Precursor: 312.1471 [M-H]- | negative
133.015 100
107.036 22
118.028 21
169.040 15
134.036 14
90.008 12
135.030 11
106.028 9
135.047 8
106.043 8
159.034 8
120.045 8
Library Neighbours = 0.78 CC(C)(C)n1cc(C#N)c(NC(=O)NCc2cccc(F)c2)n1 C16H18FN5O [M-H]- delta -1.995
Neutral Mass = 313.1539
Formula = C16H19N5O2
Fragments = 159.034 C7H3N4O-; 135.047 C8H7O2-
Groups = methoxy; nitrile; urea; benzene ring; pyrazole
Smiles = COc1cccc(CNC(=O)Nc2nn(C(C)C)cc2C#N)c1
Instrument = Bruker timsTOF Pro 2
Collision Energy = 60 eV
Ccs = 183.0
